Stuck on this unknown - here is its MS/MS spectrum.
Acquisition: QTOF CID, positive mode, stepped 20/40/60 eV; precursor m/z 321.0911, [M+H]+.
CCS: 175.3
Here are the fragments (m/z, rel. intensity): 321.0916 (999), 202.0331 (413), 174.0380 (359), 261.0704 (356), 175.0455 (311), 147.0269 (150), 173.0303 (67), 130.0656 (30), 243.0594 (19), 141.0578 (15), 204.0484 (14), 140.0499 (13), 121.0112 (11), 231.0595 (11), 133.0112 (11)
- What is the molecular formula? C15H16N2O4S
- Which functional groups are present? carboxylic acid; amide; methoxy; pyridine; thiophene
- Any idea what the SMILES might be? COC(CNC(=O)c1ccc(-c2cccs2)nc1C)C(=O)O
